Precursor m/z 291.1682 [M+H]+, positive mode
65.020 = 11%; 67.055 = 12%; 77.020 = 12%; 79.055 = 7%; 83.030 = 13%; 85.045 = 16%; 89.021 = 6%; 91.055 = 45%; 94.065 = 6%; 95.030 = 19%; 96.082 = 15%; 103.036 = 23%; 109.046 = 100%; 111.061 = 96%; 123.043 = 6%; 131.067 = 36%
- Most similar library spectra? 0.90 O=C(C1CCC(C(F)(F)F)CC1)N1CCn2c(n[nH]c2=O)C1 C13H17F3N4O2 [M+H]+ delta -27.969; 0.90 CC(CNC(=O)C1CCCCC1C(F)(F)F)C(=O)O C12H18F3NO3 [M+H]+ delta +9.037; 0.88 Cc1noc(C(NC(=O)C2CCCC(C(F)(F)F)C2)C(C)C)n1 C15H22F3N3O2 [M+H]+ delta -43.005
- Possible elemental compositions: C14H21F3N2O (+1.1 ppm), C11H22F4N2O2 (-2.8 ppm), C10H23N6O2P (-3.7 ppm), C16H22N2O3 (-7.3 ppm); 15 CHNOPSFCl formulas within 10 ppm
- Formula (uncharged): C14H21F3N2O
- what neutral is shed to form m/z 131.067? C7H13FN2O
- Which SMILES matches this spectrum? NC1CC12CC(NC(=O)C1(C(F)(F)F)CCCCC1)C2
- Which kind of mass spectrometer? Bruker timsTOF Pro 2
- Which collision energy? 60 eV
- Collision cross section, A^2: 164.6
